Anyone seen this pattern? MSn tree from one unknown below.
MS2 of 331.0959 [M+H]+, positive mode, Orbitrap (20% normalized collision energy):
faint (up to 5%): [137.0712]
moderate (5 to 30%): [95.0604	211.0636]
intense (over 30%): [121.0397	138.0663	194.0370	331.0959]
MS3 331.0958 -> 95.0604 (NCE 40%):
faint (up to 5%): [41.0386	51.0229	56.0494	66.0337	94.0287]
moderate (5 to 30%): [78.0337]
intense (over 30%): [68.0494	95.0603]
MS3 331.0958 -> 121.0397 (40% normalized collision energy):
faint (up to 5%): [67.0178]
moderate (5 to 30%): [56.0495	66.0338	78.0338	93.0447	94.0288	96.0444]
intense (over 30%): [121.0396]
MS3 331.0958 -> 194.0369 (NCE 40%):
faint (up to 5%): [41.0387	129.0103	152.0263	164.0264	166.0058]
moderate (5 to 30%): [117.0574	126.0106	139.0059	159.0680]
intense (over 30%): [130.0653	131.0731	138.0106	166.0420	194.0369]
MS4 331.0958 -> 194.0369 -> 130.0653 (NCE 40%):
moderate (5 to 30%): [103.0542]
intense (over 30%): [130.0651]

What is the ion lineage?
C16H16ClN4O2+ -(C11H9ClN2O2)-> C5H7N2+
C16H16ClN4O2+ -(C10H11ClN2O)-> C6H5N2O+
C16H16ClN4O2+ -(C6H7N3O)-> C10H9ClNO+ -(CHClO)-> C9H8N+
Empirical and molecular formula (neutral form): C16H15ClN4O2
Please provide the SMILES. O=C(Nc1cccnc1)NC1CC(=O)N(c2ccc(Cl)cc2)C1
